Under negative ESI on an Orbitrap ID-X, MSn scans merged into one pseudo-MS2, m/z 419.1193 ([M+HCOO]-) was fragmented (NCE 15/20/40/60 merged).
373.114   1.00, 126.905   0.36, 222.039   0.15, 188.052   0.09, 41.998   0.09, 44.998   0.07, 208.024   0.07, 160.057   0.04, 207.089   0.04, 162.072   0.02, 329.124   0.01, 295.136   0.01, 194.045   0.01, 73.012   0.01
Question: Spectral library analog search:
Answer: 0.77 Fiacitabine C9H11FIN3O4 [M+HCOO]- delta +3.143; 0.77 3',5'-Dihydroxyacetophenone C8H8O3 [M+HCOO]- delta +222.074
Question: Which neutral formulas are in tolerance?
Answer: C18H19FN4O2S (-0.5 ppm), C16H22O10 (-0.5 ppm), C17H21ClF2N2O3 (+0.6 ppm), C19H25Cl2FO2 (-1.2 ppm), C13H14N10O4 (+3.1 ppm); 58 CHNOPSFCl formulas within 5 ppm
Question: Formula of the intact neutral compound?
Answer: C18H19FN4O2S
Question: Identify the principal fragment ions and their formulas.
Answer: 373.114 C18H18FN4O2S-; 222.039 C11H9FNOS-; 208.024 C10H7FNOS-; 41.998 CNO-
Question: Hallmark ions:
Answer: 41.998 = cyanate
Question: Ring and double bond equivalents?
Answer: 11
Question: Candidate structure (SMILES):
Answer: CCc1nn(C)cc1NC(=O)Cn1c(-c2ccc(F)cc2)c(C)sc1=O
